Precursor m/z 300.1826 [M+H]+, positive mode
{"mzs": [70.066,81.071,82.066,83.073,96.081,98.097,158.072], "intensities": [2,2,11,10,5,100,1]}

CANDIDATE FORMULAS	C16H21N5O (+2.4 ppm), C8H25N7O3S (+4.6 ppm), C15H25NO5 (+6.9 ppm); 16 CHNOPSFCl formulas within 10 ppm
FORMULA	C16H21N5O
FRAGMENTS	98.097 C6H12N+, 96.081 C6H10N+, 83.073 C5H9N+, 82.066 C5H8N+
SMILES	CCC1(C(=O)NCc2cccc(-n3cncn3)c2)CCCN1
INSTRUMENT	Bruker timsTOF Pro 2
COLLISION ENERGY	60 eV
CCS	175.7
